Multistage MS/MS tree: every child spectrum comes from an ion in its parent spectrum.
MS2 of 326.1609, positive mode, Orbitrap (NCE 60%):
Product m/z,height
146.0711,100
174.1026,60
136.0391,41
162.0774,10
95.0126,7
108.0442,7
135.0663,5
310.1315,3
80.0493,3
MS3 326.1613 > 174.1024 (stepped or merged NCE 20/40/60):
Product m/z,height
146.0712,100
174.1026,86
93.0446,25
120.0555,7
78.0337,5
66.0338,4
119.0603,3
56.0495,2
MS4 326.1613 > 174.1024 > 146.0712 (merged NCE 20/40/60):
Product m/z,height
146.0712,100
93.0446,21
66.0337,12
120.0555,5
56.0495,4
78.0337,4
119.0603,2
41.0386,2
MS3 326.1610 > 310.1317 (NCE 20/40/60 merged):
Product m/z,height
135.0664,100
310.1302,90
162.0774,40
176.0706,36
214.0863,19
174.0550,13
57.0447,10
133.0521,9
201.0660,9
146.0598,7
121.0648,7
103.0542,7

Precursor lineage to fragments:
C17H20N5O2+ -(C7H8N2O2)-> C10H12N3+ -(C2H4)-> C8H8N3+
C17H20N5O2+ -(CH4)-> C16H16N5O2+
- which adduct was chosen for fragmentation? [M+H]+
- Chemical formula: C17H19N5O2
- Identify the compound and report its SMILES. CCn1c(CCNC(=O)c2ccc(OC)nc2)nc2cccnc21
